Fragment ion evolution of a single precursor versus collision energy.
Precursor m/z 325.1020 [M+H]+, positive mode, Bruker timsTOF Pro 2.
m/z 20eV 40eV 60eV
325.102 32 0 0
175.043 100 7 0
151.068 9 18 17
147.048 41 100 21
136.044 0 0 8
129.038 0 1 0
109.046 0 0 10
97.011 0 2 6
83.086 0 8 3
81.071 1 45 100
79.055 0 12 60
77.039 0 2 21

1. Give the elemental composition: C15H17FN2O3S
2. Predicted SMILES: c1(F)ccc(C)cc1-c1noc(CC2CCCS(=O)(=O)C2)n1
3. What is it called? 3-{[3-(2-fluoro-5-methylphenyl)-1,2,4-oxadiazol-5-yl]methyl}-1lambda6-thiane-1,1-dione
